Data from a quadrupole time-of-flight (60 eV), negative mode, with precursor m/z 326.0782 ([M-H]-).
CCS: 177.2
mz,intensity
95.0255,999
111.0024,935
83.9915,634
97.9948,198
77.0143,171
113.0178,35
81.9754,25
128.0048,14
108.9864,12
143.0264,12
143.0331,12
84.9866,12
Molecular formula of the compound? C14H15F2N3O2S. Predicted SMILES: COCc1csc(NC(=O)NCCc2ccc(F)c(F)c2)n1. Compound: 1-[2-(3,4-difluorophenyl)ethyl]-3-[4-(methoxymethyl)-1,3-thiazol-2-yl]urea.
